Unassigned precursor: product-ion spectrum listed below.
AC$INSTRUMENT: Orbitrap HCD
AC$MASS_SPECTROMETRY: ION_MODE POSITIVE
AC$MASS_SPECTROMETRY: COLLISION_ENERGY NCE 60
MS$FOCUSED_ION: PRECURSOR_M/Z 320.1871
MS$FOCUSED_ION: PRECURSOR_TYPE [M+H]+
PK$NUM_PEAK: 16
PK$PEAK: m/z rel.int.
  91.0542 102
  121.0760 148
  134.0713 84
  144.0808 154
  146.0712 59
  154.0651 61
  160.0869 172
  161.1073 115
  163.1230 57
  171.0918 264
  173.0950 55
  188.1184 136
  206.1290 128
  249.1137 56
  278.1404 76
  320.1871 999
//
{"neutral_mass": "319.1797", "neutral_losses": "C4H9N (pyrrolidine) to 249.1137", "formula": "C19H21N5", "smiles": "Cc1ccc(-c2nc3nc4c(c(N5CCCC5)n3n2)CCC4)cc1"}
